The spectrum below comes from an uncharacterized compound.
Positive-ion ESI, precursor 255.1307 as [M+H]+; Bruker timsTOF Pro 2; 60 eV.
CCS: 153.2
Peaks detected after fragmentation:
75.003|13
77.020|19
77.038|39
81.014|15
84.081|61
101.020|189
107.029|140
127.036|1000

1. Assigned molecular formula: C13H16F2N2O
2. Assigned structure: NCC1CCN(C(=O)Cc2c(F)cccc2F)C1
3. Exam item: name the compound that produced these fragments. 1-[3-(aminomethyl)pyrrolidin-1-yl]-2-(2,6-difluorophenyl)ethan-1-one
